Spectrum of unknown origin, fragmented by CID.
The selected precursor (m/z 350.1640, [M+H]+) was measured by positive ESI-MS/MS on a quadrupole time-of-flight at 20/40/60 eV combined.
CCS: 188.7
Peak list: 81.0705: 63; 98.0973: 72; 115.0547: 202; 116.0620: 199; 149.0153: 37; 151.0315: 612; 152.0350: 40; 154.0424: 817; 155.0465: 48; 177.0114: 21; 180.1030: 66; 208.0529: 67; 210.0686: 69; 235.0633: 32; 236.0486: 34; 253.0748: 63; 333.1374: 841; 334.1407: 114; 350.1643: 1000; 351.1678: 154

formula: C18H24ClN3O2
smiles: O=C(NC1CCCC1CN)C1CC(=O)N(C)C1c1cccc(Cl)c1
